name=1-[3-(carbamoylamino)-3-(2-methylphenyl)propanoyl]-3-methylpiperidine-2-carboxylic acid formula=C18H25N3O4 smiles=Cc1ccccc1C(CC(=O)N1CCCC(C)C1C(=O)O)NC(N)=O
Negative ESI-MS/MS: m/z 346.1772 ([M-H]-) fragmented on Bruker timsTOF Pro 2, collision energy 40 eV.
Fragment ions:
140.108;94|142.088;999|143.051;66|166.087;34|214.160;24
CCS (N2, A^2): 183.4
